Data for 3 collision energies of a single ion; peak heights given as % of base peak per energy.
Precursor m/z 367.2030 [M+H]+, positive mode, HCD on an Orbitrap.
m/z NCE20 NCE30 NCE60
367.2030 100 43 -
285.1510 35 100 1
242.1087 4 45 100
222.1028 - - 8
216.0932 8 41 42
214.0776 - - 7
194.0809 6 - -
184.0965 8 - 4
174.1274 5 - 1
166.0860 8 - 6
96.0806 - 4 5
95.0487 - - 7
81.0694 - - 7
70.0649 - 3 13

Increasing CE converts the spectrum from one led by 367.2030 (C20H24FN6+) to one led by 242.1087 (C14H13FN3+).
{"fragments": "285.1510 C16H18FN4+; 242.1087 C14H13FN3+; 216.0932 C12H11FN3+; 70.0649 C4H8N+", "formula": "C20H23FN6", "smiles": "Cc1cnn(CCN2CCN(c3ncnc(-c4ccccc4)c3F)CC2)c1"}
